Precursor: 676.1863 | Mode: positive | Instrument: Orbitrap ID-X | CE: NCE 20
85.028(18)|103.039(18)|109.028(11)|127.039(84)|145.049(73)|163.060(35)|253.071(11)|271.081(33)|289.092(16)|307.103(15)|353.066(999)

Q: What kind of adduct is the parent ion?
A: [M+NH4]+
Q: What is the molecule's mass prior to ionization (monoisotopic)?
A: 658.1534
Q: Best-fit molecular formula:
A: C31H30O16
Q: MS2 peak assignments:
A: 353.066 C19H13O7+; 271.081 C12H15O7+; 163.060 C6H11O5+; 145.049 C6H9O4+; 127.039 C6H7O3+
Q: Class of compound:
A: Coumarin glycosides
Q: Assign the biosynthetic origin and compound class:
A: Shikimates and Phenylpropanoids; Coumarins
Q: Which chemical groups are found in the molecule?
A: carboxylic acid; ester; alcohol; methoxy; glycoside; benzene ring
Q: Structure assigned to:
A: HY-N8128
Q: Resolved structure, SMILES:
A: COc1cc2cc(Oc3ccc4ccc(=O)oc4c3)c(=O)oc2cc1OC1OC(COC(=O)CC(C)(O)CC(=O)O)C(O)C(O)C1O
Q: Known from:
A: Wikstroemia retusa, Wikstroemia canescens, Ruta corsica, among others
